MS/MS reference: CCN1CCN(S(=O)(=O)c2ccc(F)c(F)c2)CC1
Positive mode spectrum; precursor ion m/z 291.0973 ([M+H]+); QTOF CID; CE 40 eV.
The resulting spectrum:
high	72.0810 [C4H10N+], 99.0920 [C5H11N2+]
mid	71.0730 [C4H9N+], 114.0375
low	70.0652 [C4H8N+], 113.1078 [C6H13N2+], 114.1153 [C6H14N2+], 121.0289, 126.0375
